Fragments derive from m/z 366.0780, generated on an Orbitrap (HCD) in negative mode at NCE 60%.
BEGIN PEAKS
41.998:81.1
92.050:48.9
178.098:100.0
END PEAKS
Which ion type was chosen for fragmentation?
[M+Cl]-
Molecular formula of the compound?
C17H18ClN3O2
Which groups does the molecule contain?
amide; benzene ring; pyridine; aryl chloride
Enter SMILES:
c1cc(CC(=O)NCCNC(=O)c2ccc(C)nc2)ccc1Cl
